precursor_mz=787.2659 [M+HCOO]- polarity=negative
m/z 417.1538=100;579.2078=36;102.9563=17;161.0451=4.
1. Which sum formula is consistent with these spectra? C34H46O18
2. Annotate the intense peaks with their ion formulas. 579.2078 C28H35O13-; 417.1538 C22H25O8-; 161.0451 C6H9O5-
3. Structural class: Lignans, neolignans and related compounds > Lignan glycosides
4. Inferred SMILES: COc1cc(C2OCC3C(c4cc(OC)c(OC5OC(CO)C(O)C(O)C5O)c(OC)c4)OCC23)cc(OC)c1OC1OC(CO)C(O)C(O)C1O
5. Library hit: Liriodendrin
6. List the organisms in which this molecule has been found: Eleutherococcus senticosus, Viscum album, among others
7. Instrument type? Orbitrap ID-X
8. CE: NCE 15
